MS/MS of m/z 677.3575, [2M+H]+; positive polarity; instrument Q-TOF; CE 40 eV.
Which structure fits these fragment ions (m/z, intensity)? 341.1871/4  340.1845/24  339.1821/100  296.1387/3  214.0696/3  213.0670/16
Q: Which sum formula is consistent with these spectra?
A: C19H22N4O2
Q: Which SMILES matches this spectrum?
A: O=C(c1cccc(-c2noc(C3CC3)n2)c1)N1CCN(C2CC2)CC1
